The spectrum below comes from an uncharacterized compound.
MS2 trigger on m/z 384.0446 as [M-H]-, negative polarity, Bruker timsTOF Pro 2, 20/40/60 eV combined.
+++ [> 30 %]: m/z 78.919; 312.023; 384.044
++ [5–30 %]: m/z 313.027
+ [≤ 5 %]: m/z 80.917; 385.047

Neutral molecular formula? C16H20BrNO5. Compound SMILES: COc1ccc(Br)c(C(=O)N(CCC(=O)O)CC2CCCO2)c1. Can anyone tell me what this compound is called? 3-[1-(2-bromo-5-methoxyphenyl)-N-[(oxolan-2-yl)methyl]formamido]propanoic acid.
